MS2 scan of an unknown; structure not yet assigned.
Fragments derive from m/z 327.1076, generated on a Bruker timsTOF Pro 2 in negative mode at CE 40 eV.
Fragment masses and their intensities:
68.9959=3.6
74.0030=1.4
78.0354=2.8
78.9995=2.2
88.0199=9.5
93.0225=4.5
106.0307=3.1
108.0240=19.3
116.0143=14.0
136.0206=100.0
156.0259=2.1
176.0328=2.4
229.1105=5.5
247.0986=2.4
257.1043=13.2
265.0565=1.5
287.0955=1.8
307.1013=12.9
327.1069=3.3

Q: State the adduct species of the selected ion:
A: [M-H]-
Q: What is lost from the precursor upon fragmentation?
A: FH (hydrogen fluoride) to 307.1013
Q: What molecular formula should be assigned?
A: C14H15F3N4O2
Q: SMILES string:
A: c1(OCC(F)(F)F)cccc(C(=O)Nc2ccnn2CCC)n1
